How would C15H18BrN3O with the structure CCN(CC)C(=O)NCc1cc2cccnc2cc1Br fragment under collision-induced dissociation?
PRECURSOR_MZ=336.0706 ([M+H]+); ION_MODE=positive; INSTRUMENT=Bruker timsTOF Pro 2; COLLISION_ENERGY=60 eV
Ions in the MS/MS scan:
strong (>30%): 220.984 [C10H8BrN+]
medium (5-30%): 129.057 [C9H7N+] 141.058 [C10H7N+] 142.065 [C10H8N+] 155.061 [C10H7N2+] 184.063 [C11H8N2O+] 262.982 [C11H8BrN2O+]
weak (<5%): 114.047 140.050 [C10H6N+] 206.968 [C9H6BrN+]
CCS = 173.1
